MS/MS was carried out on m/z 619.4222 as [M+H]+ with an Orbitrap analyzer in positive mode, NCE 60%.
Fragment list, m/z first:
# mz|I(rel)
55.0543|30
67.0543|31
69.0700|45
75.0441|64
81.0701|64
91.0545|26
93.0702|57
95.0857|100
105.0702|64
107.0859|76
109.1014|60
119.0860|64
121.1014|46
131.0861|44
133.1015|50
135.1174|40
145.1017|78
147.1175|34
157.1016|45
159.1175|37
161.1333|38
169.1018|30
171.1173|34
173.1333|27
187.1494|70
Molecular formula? C36H58O8
Classification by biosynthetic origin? Terpenoids > Triterpenoids
Canonical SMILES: CC1OC(OC2CCC3(C)C(CCC4(C)C3C=CC35OCC6(CCC(C)(C)CC63)C(O)CC45C)C2(C)CO)C(O)C(O)C1O
Most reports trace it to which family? Apiaceae
